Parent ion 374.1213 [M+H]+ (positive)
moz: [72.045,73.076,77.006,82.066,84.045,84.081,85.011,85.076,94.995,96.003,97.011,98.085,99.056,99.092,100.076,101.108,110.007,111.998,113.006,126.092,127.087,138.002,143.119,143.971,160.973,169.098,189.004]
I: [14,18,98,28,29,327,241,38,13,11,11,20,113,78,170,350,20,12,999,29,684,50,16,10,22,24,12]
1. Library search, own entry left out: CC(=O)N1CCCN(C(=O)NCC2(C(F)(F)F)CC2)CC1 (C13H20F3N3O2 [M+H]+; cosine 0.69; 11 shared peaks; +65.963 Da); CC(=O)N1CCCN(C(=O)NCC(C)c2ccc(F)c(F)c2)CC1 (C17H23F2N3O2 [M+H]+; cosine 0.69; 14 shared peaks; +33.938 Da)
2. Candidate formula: C15H23N3O4S2
3. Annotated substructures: amide, sulfone, urea, thiophene
4. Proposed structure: CCS(=O)(=O)c1ccc(CNC(=O)N2CCCN(C(C)=O)CC2)s1
5. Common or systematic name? 4-acetyl-N-{[5-(ethanesulfonyl)thiophen-2-yl]methyl}-1,4-diazepane-1-carboxamide
6. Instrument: Bruker timsTOF Pro 2
7. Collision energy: 60 eV
8. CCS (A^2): 174.4
